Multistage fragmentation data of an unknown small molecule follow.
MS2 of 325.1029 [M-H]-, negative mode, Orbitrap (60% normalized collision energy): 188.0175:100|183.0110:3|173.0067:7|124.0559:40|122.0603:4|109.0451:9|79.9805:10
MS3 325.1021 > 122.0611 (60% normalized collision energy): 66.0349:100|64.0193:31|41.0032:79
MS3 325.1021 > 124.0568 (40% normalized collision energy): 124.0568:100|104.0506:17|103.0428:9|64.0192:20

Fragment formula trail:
C15H18FN2O3S- -(C8H10FNO2S)-> C7H8NO-
1. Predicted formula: C15H19FN2O3S
2. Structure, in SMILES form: OC(CCNS(=O)(=O)c1ccc(F)c(C)c1)c1cccn1C
